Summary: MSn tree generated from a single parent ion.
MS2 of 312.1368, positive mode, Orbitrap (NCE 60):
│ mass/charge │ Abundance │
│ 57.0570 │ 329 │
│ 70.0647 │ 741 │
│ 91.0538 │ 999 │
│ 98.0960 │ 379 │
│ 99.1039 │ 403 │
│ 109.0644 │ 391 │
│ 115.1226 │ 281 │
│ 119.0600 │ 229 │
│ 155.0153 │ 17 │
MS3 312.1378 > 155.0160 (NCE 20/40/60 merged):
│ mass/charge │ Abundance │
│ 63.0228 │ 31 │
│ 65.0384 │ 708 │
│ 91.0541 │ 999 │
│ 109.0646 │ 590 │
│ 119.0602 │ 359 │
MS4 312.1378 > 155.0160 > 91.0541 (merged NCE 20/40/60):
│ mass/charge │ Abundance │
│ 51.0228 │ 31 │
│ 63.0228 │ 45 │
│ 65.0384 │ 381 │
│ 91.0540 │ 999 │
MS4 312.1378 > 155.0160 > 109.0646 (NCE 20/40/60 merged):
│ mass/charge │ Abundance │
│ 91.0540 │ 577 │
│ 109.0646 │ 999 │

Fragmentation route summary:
C14H22N3O3S+ -(C7H15N3O)-> C7H7O2S+ -(O2S)-> C7H7+
Adduct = [M+H]+
Formula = C14H21N3O3S
Class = Benzene and substituted derivatives / Benzenesulfonamides
Name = tolazamide
Smiles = O=C(NN1CCCCCC1)NS(=O)(=O)c1ccc(C)cc1
